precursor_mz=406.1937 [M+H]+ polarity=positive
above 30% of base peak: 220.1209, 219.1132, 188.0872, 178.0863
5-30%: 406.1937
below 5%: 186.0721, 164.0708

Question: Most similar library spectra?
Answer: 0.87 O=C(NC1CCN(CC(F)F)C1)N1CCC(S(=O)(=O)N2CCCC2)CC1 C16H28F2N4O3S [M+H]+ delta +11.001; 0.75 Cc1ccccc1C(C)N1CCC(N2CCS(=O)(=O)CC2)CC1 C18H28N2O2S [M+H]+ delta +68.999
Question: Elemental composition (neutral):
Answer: C24H24FN3O2
Question: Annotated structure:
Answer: Fc1ccc(-c2cncc(CN3CCN(c4cccc5c4OCCO5)CC3)c2)cc1
Question: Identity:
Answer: Adoprazine
Question: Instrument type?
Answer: Orbitrap ID-X
Question: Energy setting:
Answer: NCE 30%
